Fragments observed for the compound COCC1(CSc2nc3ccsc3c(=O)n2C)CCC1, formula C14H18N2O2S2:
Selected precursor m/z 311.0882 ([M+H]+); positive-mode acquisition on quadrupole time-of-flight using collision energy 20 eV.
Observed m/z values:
masses = [79.056, 81.071, 113.097, 165.012, 199.000, 311.090]
heights = [4, 38, 11, 3, 100, 24]
assignment = ["C6H7+", "C6H9+", "C7H13O+", "C7H5N2OS+", "C7H7N2OS2+", "C14H19N2O2S2+"]
CCS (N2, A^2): 165.7
